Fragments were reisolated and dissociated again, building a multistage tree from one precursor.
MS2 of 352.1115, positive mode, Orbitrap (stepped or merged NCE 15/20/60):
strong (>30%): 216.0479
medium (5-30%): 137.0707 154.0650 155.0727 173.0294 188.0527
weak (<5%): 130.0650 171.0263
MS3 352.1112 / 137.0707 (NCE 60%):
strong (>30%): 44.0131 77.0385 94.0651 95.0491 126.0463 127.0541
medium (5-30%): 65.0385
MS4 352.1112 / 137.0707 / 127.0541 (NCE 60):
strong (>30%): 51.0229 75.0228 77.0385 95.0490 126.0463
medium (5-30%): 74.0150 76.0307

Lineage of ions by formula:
C19H18N3O2S+, minus C12H9NOS gives C7H9N2O+
Question: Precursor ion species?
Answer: [M+H]+
Question: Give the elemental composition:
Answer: C19H17N3O2S
Question: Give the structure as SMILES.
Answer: NC(=O)c1cccc(NC(=O)c2c(-n3cccc3)sc3c2CCC3)c1
